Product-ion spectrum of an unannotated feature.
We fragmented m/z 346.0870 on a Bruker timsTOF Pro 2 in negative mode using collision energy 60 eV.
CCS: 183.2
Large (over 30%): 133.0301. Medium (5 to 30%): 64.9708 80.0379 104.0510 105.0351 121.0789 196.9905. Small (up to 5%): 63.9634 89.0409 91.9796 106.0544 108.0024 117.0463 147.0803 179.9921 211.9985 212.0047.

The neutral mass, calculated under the [M-H]- assumption, is 346.0870 + 1.0073 = 347.0943 Da.
Only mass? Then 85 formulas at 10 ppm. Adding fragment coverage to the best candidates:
C16H17N3O4S +0.9 ppm, 100%
C13H18FN3O5S -2.4 ppm, 99%
C11H18ClN7O2S +3.3 ppm, 99%
C10H18N7O3PS +3.8 ppm, 100%
Candidate C16H17N3O4S preferred (+0.9 ppm, RDBE 10); candidates such as C10H18N7O3PS achieve the same coverage only with more heteroatom kinds.
Assign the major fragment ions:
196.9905 C8H5O4S-, loss of C8H11N3
133.0301 C8H5O2-, loss of C8H11N3O2S
105.0351 C7H5O-, loss of C9H11N3O3S
104.0510 C7H6N-, loss of C9H10N2O4S
89.0409 C7H5-, loss of C9H11N3O4S
80.0379 C4H4N2-, loss of C12H12NO4S
64.9708 HO2S-, loss of C16H15N3O2
Structural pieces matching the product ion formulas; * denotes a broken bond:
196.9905 *S(=O)(=O)c1ccc2c(c1)C(=O)OC2
133.0301 *c1ccc2c(c1)C(=O)OC2
Hit: N-({5H,6H,7H,8H-imidazo[1,2-a]pyridin-6-yl}methyl)-3-oxo-1,3-dihydro-2-benzofuran-5-sulfonamide, C16H17N3O4S, O=C1OCc2ccc(S(=O)(=O)NCC3CCc4nccn4C3)cc21
Stereochemistry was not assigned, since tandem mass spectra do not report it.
